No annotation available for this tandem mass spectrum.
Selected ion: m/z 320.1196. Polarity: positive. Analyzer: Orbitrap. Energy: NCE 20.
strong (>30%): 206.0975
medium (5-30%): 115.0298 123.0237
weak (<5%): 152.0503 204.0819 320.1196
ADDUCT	[M+H]+
PRECURSOR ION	C16H16F2N3O2+
FRAGMENTS	206.0975 C12H13FNO+, 123.0237 C7H4FO+, 115.0298 C4H4FN2O+
FORMULA	C16H15F2N3O2
GROUPS	amide; benzene ring; piperidine; pyrimidine; aryl fluoride
SMILES	O=C(c1ccccc1F)N1CCC(Oc2ncc(F)cn2)CC1
